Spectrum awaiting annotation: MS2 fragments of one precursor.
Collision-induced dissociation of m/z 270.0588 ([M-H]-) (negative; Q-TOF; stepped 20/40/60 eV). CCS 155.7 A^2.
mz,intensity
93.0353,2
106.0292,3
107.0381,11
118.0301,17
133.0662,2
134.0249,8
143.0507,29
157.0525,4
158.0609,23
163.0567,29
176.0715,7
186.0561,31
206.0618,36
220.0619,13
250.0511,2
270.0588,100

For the [M-H]- case the neutral comes to 270.0588 + 1.0073 = 271.0661 Da.
Accurate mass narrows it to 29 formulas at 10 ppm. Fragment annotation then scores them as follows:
C12H11F2NO4 +1.7 ppm, 100%
C6H12F2N5O3P +5.5 ppm, 100%
C12H14FNO3S -6.5 ppm, 99%
C10H11ClFN5O +9.1 ppm, 100%
C9H11FN5O2P +9.7 ppm, 100%
Fragment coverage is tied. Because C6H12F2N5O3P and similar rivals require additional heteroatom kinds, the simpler C12H11F2NO4 is chosen (+1.7 ppm; RDBE 7).
With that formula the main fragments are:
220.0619 C11H10NO4-, loss of CF2
206.0618 C11H9FNO2-, loss of CHFO2
186.0561 C11H8NO2-, loss of CH2F2O2
158.0609 C10H8NO-, loss of C2H2F2O3
134.0249 C7H4NO2-, loss of C5H6F2O2
118.0301 C7H4NO-, loss of C5H6F2O3
107.0381 C6H5NO-, loss of C6H5F2O3
Note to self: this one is CC1(C(=O)Nc2ccc(O)c(C(=O)O)c2)CC1(F)F, C12H11F2NO4.
